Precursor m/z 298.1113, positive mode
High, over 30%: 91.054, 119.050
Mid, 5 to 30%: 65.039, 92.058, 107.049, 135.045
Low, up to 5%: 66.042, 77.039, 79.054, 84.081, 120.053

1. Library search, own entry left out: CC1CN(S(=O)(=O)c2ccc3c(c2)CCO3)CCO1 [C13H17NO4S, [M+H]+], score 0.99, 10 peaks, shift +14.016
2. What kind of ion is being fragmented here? [M+H]+
3. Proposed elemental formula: C14H19NO4S
4. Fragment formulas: 119.050 C8H7O+, 107.049 C7H7O+, 91.054 C7H7+, 77.039 C6H5+, 65.039 C5H5+
5. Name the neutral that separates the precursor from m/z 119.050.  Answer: C6H13NO3S
6. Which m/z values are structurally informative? 91.054 = benzyl/tropylium; 77.039 = phenyl
7. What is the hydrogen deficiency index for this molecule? 6
8. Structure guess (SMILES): C(C)C1CN(S(=O)(=O)c2ccc3c(c2)CCO3)CCO1
9. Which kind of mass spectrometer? Bruker timsTOF Pro 2
10. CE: 60 eV
11. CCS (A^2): 164.7
